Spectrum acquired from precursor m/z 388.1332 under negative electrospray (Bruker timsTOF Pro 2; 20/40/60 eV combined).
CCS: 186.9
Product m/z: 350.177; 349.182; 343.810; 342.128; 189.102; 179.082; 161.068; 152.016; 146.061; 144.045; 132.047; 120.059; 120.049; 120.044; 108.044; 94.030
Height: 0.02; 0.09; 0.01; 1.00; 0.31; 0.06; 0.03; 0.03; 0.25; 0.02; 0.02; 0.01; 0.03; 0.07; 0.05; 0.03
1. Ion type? [M+HCOO]-
2. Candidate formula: C18H21N3O2S
3. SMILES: Cc1csc(CNC(=O)N2CC3CC(C2)c2cccc(=O)n2C3)c1
